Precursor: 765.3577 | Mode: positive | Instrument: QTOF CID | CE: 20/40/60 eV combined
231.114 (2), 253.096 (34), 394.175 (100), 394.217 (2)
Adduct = [2M+Na]+
Neutral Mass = 371.1845
Formula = C20H25N3O4
Smiles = Cc1cc(C)n(Cc2cccc(C(=O)N(CC(=O)O)C3CCOCC3)c2)n1
